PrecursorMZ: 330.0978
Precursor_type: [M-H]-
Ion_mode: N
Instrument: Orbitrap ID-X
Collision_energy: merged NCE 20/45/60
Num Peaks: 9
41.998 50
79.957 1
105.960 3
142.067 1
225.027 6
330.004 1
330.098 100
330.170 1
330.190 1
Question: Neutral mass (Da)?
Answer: 331.1054
Question: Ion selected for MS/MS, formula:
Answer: C15H18F2NO3S-
Question: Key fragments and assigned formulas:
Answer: 225.027 C7H9F2NO3S-; 41.998 CNO-
Question: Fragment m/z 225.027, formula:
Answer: C7H9F2NO3S-
Question: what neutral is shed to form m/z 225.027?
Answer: C8H9
Question: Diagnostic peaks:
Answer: 41.998 = cyanate
Question: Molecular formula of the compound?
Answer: C15H19F2NO3S
Question: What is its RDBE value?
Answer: 6
Question: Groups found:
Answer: amide, sulfonamide, benzene ring
Question: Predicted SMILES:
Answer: C1CC(F)(F)CCC1C(=O)NS(=O)(=O)C(C)c1ccccc1
